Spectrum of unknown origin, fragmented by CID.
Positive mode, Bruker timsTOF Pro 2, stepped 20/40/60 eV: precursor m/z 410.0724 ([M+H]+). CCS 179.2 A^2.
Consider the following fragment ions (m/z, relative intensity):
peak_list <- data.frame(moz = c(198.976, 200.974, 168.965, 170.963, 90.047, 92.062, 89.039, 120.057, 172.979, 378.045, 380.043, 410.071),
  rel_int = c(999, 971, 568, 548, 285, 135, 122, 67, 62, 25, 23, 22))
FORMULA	C17H20BrN3O4
SMILES	COCCn1nc(C(=O)N(C)Cc2cc(Br)ccc2OC)ccc1=O
